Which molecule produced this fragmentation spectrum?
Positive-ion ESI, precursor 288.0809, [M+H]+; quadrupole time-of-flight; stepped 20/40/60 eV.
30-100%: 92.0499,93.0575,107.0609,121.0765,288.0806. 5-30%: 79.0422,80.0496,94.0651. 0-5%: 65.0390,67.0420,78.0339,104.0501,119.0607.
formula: C14H13N3O2S
smiles: CN(Cc1cccnc1)S(=O)(=O)c1ccccc1C#N
name: 2-cyano-N-methyl-N-[(pyridin-3-yl)methyl]benzene-1-sulfonamide
